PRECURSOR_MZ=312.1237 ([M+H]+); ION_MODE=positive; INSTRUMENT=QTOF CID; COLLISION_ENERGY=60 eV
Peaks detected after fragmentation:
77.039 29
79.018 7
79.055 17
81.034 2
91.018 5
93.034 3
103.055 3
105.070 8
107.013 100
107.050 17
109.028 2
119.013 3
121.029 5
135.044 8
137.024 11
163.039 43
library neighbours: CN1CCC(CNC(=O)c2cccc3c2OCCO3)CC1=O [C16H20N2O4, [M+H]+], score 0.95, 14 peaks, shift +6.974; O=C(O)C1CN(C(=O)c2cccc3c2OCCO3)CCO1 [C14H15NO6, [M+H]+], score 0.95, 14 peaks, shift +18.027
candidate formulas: C9H19FN5O4P (+1.8 ppm), C18H17NO4 (+2.1 ppm), C19H13N5 (-2.2 ppm); 43 CHNOPSFCl formulas within 10 ppm
formula: C18H17NO4
groups: amide; benzene ring
name: N-[(2,3-dihydro-1-benzofuran-2-yl)methyl]-2,3-dihydro-1,4-benzodioxine-5-carboxamide
smiles: O=C(NCC1Cc2ccccc2O1)c1cccc2c1OCCO2
